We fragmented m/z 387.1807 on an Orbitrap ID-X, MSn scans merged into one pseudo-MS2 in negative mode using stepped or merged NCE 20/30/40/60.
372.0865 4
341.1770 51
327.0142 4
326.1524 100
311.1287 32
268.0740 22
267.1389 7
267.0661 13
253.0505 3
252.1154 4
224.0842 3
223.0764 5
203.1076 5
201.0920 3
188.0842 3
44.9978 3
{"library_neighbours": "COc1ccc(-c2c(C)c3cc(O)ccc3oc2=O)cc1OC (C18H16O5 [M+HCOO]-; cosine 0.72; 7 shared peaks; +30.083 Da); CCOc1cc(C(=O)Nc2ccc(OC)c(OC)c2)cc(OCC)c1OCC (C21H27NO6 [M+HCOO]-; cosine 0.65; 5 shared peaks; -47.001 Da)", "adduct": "[M+HCOO]-", "formula": "C21H26O4", "fragments": "341.1770 C21H25O4-; 326.1524 C20H22O4-; 311.1287 C19H19O4-; 268.0740 C16H12O4-; 267.1389 C18H19O2-; 252.1154 C17H16O2-; 223.0764 C15H11O2-; 203.1076 C13H15O2-", "rdbe": "9", "groups": "lactone; phenol; methoxy; benzene ring", "smiles": "COc1c(C(C)C)cc(O)c2c1CCC1C3=C(CCC21C)C(=O)OC3", "name": "Neotriptophenolide", "reported_from": "Tripterygium wilfordii, Tripterygium hypoglaucum"}
